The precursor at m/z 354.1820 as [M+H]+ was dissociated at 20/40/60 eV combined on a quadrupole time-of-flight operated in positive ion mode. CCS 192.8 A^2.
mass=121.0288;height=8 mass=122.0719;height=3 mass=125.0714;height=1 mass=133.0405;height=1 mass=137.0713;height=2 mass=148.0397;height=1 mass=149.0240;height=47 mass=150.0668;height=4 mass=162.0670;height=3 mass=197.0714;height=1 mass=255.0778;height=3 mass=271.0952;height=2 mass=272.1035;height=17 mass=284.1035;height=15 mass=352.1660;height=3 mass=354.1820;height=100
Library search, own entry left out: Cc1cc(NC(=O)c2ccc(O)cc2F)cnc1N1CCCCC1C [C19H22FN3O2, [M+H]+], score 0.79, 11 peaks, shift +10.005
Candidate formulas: C20H23N3O3 (+2.2 ppm), C18H28NO4P (-2.5 ppm), C15H21F2N7O (-8.0 ppm), C13H28N3O6P (+8.9 ppm), C10H27N9OS2 (-9.3 ppm); 46 CHNOPSFCl formulas within 10 ppm
What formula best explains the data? C20H23N3O3
Elemental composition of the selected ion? C20H24N3O3+
Which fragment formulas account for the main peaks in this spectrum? 284.1035 C15H14N3O3+; 272.1035 C14H14N3O3+; 150.0668 C7H8N3O+; 149.0240 C8H5O3+; 121.0288 C7H5O2+
Proposed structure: c1(C)cc(NC(=O)c2ccc3c(c2)OCO3)cnc1N1CCCCC1C
